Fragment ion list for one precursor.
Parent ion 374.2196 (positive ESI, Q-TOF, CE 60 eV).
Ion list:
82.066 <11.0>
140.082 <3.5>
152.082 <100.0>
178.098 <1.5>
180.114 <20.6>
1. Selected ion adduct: [M+H]+
2. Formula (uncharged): C19H27N5O3
3. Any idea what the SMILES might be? n1(CCCNC(=O)NCCOc2cccc(C)c2)nc2n(c1=O)CCCC2
